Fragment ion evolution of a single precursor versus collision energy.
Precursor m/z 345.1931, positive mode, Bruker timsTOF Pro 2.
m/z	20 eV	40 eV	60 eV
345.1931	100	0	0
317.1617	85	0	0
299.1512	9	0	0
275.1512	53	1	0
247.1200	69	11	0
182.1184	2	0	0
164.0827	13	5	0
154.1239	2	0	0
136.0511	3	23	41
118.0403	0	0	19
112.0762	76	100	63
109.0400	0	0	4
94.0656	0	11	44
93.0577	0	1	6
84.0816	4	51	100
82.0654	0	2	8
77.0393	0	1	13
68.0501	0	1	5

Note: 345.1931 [C18H25N4O3+] is the top peak at low CE, replaced by 84.0816 [C5H10N+] once the energy is high.
{"adduct": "[M+H]+", "fragments": "317.1617 C16H21N4O3+, 275.1512 C14H19N4O2+, 247.1200 C12H15N4O2+, 164.0827 C8H10N3O+, 136.0511 C6H6N3O+, 118.0403 C6H4N3+, 112.0762 C6H10NO+, 94.0656 C6H8N+", "formula": "C18H24N4O3", "name": "1-{4-[3-(2-ethoxypyridin-3-yl)-1,2,4-oxadiazol-5-yl]piperidin-1-yl}-2-methylpropan-1-one", "smiles": "CCOc1ncccc1-c1noc(C2CCN(C(=O)C(C)C)CC2)n1"}
